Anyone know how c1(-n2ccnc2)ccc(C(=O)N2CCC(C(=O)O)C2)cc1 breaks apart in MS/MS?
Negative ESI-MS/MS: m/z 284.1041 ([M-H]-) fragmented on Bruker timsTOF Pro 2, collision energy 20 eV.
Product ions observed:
143.061 289 C9H7N2-
186.068 97 C10H8N3O-
240.114 999 C14H14N3O-
284.103 387 C15H14N3O3-
